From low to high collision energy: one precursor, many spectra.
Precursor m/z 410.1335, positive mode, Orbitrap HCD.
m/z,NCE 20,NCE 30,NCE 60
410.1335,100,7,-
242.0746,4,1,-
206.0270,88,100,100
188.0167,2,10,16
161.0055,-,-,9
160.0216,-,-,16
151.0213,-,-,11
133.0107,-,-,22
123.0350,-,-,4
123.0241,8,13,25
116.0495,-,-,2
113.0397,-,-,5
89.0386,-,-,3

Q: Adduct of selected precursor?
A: [M+H]+
Q: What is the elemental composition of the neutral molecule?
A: C22H20FN3O2S
Q: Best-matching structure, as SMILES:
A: O=C(c1cccc(F)c1)N1CCCN(C(=O)c2ncsc2-c2ccccc2)CC1
